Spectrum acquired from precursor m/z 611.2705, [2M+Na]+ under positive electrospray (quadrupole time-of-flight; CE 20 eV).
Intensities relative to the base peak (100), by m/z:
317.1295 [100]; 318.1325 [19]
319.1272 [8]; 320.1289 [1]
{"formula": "C15H22N2O2S", "fragments": "317.1295 C15H22N2NaO2S+"}
